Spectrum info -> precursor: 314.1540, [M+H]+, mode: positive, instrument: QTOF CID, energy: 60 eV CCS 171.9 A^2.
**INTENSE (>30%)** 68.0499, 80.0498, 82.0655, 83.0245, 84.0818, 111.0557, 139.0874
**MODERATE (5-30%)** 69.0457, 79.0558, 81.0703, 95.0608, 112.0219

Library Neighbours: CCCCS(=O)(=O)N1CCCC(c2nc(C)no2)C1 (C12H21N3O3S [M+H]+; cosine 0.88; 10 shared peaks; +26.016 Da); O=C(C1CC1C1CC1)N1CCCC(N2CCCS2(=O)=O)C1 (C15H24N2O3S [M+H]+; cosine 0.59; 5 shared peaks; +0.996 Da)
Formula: C14H23N3O3S
Fragments: 83.0245 C3H3N2O+, 82.0655 C5H8N+, 80.0498 C5H6N+
Rdbe: 5
Smiles: Cc1noc(C2CCCN(S(=O)(=O)CCC3CCC3)C2)n1
